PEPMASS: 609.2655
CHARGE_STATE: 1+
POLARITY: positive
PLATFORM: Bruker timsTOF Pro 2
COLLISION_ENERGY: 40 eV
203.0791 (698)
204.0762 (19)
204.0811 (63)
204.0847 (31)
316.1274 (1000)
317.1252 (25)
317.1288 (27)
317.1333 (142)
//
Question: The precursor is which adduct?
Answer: [2M+Na]+
Question: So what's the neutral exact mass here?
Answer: 293.1376
Question: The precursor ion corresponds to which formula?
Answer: C28H38N6NaO8+
Question: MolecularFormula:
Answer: C14H19N3O4
Question: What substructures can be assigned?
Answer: carboxylic acid, amide, morpholine, pyrazole
Question: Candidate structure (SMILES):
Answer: O=C(O)C1COCCN1C(=O)c1ccn(C2CCCC2)n1
